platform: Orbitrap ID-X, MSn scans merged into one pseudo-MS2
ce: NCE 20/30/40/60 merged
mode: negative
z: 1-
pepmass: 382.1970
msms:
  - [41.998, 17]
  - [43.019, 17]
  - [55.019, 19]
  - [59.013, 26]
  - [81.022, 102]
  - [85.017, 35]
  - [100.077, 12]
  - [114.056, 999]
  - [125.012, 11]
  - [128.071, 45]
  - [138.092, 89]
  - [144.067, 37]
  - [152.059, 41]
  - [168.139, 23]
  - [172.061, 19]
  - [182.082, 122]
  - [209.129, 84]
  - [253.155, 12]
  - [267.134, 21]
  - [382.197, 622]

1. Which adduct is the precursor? [M-H]-
2. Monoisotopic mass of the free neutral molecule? 383.2056
3. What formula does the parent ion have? C18H28N3O6-
4. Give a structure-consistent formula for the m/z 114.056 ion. C5H8NO2-
5. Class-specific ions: 59.013 = acetate or sugar cross-ring ion
6. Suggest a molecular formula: C18H29N3O6
7. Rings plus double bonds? 6
8. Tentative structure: CCCNC(=O)C1OC1C(=O)NC(C(=O)N1CCCC1C(=O)O)C(C)CC
